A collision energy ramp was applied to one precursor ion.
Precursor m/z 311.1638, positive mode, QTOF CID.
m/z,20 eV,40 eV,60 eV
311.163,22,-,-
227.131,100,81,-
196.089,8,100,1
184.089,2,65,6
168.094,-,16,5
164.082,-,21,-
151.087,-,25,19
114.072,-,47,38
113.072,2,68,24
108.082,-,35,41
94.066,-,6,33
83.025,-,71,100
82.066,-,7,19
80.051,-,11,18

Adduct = [M+H]+
Fragments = 227.131 C10H16FN4O+; 196.089 C9H11FN3O+; 184.089 C8H11FN3O+; 168.094 C8H11FN3+; 164.082 C8H10N3O+; 114.072 C6H9FN+; 82.066 C5H8N+
Formula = C13H19FN6O2
Smiles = o1nc(C)nc1CN(C)CC1CC(F)CN1c1nnc(C)o1
